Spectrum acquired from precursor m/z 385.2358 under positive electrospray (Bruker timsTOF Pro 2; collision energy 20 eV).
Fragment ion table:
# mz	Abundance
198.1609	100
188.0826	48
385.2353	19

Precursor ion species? [M+H]+. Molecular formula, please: C20H28N6O2. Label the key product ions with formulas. 198.1609 C10H20N3O+; 188.0826 C10H10N3O+. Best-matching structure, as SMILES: CCN1CCN(C2CCN(C(=O)NCc3nc4ccccc4n3C)CC2)C1=O. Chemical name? 4-(3-ethyl-2-oxoimidazolidin-1-yl)-N-[(1-methyl-1H-1,3-benzodiazol-2-yl)methyl]piperidine-1-carboxamide.
